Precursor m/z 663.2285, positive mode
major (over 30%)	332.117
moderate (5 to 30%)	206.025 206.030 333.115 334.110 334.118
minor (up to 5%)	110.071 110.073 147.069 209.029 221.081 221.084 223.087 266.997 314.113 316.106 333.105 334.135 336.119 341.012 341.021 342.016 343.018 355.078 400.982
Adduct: [2M+H]+
Formula: C15H17N5O2S
Smiles: Cc1nc(CCNC(=O)c2ccc3c(c2)NC(=O)C(C)S3)n[nH]1
Instrument: Bruker timsTOF Pro 2
Collision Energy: 40 eV
Ccs: 236.3
